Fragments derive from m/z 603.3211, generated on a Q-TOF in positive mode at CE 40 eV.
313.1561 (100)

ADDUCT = [2M+Na]+
FORMULA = C13H26N2O3S
